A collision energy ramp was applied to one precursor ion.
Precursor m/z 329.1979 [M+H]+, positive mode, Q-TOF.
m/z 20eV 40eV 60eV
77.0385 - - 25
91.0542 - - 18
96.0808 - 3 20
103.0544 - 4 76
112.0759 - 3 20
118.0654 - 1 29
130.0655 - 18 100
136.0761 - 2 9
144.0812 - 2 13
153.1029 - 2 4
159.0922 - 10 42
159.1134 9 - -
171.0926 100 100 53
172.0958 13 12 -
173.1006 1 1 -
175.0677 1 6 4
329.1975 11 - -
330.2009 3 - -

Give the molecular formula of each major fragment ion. 171.0926 C11H11N2+; 159.0922 C10H11N2+; 112.0759 C6H10NO+; 96.0808 C6H10N+; 77.0385 C6H5+
Best-fit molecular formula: C18H24N4O2
Predicted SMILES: Cc1ncc(CN2CCCC(O)(CC(N)=O)C2)n1-c1ccccc1
